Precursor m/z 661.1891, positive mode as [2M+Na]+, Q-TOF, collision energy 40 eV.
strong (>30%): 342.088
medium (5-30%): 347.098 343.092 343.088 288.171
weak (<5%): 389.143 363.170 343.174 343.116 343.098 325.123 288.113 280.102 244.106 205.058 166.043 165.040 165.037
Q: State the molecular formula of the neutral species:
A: C15H17N3O3S
Q: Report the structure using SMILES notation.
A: CSc1ccc(C)c(C(=O)N2CCOCC2c2ncon2)c1
